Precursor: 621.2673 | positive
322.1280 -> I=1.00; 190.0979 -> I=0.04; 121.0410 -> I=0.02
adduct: [2M+Na]+
formula: C15H17N5O2
fragments: 322.1280 C15H17N5NaO2+; 190.0979 C10H12N3O+
smiles: n1oc(C2CC2)nc1C1CCCN1C(=O)c1cnc(C)cn1
instrument: Bruker timsTOF Pro 2
collision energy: 20/40/60 eV combined
ccs: 248.1
